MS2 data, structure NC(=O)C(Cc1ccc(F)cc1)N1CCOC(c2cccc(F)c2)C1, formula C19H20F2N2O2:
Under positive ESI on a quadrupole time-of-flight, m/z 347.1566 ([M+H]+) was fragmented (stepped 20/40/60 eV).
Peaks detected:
72.0443	104
100.0633	103
103.0545	231
109.0451	362
123.0609	230
135.0538	207
136.0563	120
138.0717	259
148.0565	168
150.0718	215
164.0877	293
182.0980	112
192.0826	89
209.1092	263
302.1355	999
347.1568	762
Collision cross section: 183.5
